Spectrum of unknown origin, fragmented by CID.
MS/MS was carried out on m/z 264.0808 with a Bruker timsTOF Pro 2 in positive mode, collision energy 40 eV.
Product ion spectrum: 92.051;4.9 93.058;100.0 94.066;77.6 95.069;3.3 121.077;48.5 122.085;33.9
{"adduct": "[M+H]+", "formula": "C12H13N3O2S", "smiles": "Cc1cccc(N(C)S(=O)(=O)c2cccnc2)n1", "name": "N-methyl-N-(6-methylpyridin-2-yl)pyridine-3-sulfonamide"}
